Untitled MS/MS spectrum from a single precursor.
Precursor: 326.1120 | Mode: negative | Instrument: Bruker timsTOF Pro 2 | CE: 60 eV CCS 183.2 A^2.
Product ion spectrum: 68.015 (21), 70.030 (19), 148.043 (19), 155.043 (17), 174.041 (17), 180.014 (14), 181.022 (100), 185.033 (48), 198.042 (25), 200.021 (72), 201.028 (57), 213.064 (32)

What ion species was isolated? [M-H]-
Formula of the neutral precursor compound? C15H16F3N3O2
Name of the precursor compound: 2-(1,2-oxazol-3-yl)-N-[2-(propylamino)-5-(trifluoromethyl)phenyl]acetamide
Deduced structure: CCCNc1ccc(C(F)(F)F)cc1NC(=O)Cc1ccon1
